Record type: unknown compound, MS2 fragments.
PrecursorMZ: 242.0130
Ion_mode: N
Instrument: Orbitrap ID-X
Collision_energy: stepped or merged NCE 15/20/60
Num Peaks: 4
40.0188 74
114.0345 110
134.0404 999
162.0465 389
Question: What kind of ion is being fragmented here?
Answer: [M+Cl]-
Question: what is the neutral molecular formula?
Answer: C9H6FN3O2
Question: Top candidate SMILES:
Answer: O=C(O)c1cn(-c2ccc(F)cc2)nn1
